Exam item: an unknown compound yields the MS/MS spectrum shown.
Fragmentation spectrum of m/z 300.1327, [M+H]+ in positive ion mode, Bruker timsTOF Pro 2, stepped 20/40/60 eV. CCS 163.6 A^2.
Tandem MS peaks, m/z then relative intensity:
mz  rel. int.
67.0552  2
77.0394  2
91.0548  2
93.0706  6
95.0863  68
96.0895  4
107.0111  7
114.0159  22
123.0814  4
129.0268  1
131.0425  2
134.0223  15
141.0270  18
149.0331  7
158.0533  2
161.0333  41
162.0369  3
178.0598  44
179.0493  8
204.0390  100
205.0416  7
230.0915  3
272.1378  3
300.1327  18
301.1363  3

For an [M+H]+ ion, the uncharged species has mass 300.1327 - 1.0073 = 299.1254 Da.
Elemental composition C14H16F3N3O (+2.9 ppm, RDBE 7), picked from 32 formulas within 10 ppm.
Product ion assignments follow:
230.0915 C10H11F3N3+, loss of C4H6O
204.0390 C7H5F3N3O+, loss of C7H12
178.0598 C6H7F3N3+, loss of C8H10O
161.0333 C6H4F3N2+, loss of C8H13NO
149.0331 C5H4F3N2+, loss of C9H13NO
123.0814 C8H11O+, loss of C6H6F3N3
95.0863 C7H11+, loss of C7H6F3N3O
Parts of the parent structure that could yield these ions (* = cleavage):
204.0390 *C(=O)NCc1nccc(C(F)(F)F)n1
178.0598 *NCc1nccc(C(F)(F)F)n1
161.0333 *Cc1nccc(C(F)(F)F)n1
149.0331 *c1nccc(C(F)(F)F)n1
Matched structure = 2,2-dicyclopropyl-N-{[4-(trifluoromethyl)pyrimidin-2-yl]methyl}acetamide, C14H16F3N3O, O=C(NCc1nccc(C(F)(F)F)n1)C(C1CC1)C1CC1
